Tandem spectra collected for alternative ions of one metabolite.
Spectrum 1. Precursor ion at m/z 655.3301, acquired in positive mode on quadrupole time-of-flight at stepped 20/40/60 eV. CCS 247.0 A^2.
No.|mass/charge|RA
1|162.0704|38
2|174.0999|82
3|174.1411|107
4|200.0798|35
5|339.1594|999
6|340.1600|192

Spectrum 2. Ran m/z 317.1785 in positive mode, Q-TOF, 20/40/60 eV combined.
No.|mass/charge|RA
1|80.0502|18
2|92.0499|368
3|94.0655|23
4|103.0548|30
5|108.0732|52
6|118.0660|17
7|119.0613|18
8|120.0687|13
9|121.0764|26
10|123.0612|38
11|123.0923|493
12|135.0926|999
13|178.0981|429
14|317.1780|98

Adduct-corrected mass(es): 316.1704 from 655.3301 as [2M+Na]+; 316.1712 from 317.1785 as [M+H]+.
Formula: C17H21FN4O
Fragments: from the [M+H]+ precursor, 178.0981 C9H12N3O+; 123.0612 C8H8F+; 92.0499 C6H6N+
Smiles: CC(NC(=O)NCc1cccnc1N(C)C)c1ccc(F)cc1
